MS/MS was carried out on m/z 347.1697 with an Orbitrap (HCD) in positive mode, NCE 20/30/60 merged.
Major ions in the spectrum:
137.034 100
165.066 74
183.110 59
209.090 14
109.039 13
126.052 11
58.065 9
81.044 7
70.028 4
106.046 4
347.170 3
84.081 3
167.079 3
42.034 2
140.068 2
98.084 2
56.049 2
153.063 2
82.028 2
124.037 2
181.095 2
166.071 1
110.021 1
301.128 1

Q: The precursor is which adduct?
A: [M+H]+
Q: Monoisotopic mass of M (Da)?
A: 346.1617
Q: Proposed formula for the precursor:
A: C15H22F3N4O2+
Q: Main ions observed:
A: 209.090 C8H12F3N2O+, 183.110 C7H14F3N2+, 165.066 C8H9N2O2+, 137.034 C6H5N2O2+, 109.039 C5H5N2O+
Q: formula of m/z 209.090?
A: C8H12F3N2O+
Q: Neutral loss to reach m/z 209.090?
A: C7H10N2O
Q: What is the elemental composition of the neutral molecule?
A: C15H21F3N4O2
Q: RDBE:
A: 6
Q: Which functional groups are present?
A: tertiary amine, urea, pyridine, piperazine, trifluoromethyl
Q: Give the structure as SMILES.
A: CCOc1ncccc1NC(=O)N1CCN(CC(F)(F)F)C(C)C1
